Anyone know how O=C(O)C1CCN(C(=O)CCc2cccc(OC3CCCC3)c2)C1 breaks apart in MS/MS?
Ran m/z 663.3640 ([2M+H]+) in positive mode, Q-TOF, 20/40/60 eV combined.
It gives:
(98.061,6)|(116.071,45)|(121.065,5)|(149.060,9)|(264.123,44)|(332.186,100)
CCS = 260.2
